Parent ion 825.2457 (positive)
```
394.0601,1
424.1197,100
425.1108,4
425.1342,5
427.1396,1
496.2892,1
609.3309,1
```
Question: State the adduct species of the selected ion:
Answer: [2M+Na]+
Question: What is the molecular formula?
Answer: C22H16FN5O2
Question: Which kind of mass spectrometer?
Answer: Bruker timsTOF Pro 2
Question: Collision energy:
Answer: 40 eV
Question: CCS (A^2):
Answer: 280.1
